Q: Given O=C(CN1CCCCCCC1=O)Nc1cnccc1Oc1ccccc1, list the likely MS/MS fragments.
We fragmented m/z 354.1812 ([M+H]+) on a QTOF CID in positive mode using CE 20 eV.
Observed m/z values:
big peaks, above 30% of base peak at m/z 168.1025 [C9H14NO2+], 354.1817 [C20H24N3O3+], 140.1078 [C8H14NO+].
mid-size peaks, 5-30% at m/z 187.0872 [C11H11N2O+].
small peaks, below 5% at m/z 112.1126 [C7H14N+].
